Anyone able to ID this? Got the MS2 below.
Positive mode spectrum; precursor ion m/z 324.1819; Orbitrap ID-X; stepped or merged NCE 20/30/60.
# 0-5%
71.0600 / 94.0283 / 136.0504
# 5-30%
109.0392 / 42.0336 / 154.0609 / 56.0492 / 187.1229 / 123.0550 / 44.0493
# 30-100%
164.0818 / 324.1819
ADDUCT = [M+H]+
FRAGMENTS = 164.0818 C8H10N3O+, 109.0392 C5H5N2O+, 42.0336 C2H4N+
FORMULA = C18H21N5O
GROUPS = aniline nitrogen, benzene ring, imidazole, pyrimidine
SMILES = CC(C)c1nc2ccccc2n1C1CN(c2cc(=O)n(C)cn2)C1
